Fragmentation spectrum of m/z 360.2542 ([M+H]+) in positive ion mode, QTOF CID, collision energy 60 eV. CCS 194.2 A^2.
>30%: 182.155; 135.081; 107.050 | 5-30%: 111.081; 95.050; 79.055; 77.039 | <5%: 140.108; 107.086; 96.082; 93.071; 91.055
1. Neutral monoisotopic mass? 359.2460
2. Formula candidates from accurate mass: C19H34FNO4 (-0.7 ppm), C22H33NO3 (+2.4 ppm), C17H34ClN5O (+4.8 ppm), C17H33F4NO2 (+6.1 ppm), C19H37NO3S (-6.9 ppm); 15 CHNOPSFCl formulas within 10 ppm
3. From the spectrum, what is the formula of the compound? C22H33NO3
4. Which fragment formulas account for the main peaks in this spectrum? 182.155 C11H20NO+; 135.081 C9H11O+; 107.050 C7H7O+
5. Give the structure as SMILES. CC(C)COc1ccc(C(C)(C)C(=O)N2CCC3(CCCOC3)C2)cc1
